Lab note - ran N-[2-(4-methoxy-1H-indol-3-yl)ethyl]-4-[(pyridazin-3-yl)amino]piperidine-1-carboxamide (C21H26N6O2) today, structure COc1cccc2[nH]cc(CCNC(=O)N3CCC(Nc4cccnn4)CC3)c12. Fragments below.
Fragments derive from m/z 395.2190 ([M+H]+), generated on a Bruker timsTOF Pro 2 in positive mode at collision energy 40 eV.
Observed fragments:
- Abundant: 84.0813 [C5H10N+], 96.0560 [C4H6N3+], 174.0918 [C11H12NO+], 179.1296 [C9H15N4+], 205.1087 [C10H13N4O+]
- Less abundant: 82.0658 [C5H8N+], 122.0355, 134.0720 [C7H8N3+], 144.0808 [C10H10N+], 159.0680 [C8H7N4+], 162.1029 [C9H12N3+], 217.0973 [C12H13N2O2+]
- Low abundance: 98.0721, 108.0556 [C5H6N3+], 177.0775 [C8H9N4O+]
CCS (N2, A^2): 183.6
